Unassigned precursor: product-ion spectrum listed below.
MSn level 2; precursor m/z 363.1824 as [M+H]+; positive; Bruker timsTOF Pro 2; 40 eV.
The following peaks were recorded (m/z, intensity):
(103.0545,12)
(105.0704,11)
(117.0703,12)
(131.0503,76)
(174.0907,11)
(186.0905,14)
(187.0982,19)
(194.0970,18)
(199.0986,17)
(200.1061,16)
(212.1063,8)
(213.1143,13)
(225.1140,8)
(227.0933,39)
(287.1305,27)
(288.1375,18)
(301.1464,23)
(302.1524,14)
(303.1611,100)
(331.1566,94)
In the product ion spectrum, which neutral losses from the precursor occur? CH4O (methanol) to 331.1566. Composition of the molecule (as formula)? C21H22N4O2. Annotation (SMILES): COCc1cccc(CC(=O)Nc2cccc(-c3nc(C4CC4)n[nH]3)c2)c1.
